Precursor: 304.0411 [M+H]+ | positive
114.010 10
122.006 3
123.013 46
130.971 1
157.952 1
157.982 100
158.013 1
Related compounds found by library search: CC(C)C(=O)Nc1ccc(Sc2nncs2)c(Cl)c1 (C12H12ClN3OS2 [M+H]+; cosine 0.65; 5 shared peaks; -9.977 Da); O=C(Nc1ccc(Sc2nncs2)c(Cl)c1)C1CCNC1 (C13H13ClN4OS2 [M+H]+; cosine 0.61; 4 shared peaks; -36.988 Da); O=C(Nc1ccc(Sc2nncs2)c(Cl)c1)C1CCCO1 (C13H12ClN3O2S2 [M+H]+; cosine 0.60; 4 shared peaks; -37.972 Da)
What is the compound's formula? C13H10ClN5S
What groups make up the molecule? aniline nitrogen; benzene ring; aryl chloride
Structure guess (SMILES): Nc1ccc(Sc2nnnn2-c2ccccc2)c(Cl)c1
Name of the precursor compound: 3-Chloro-4-(1-phenyl-1H-tetrazol-5-ylsulfanyl)-phenylamine
Instrument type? Orbitrap ID-X
Which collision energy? NCE 60%
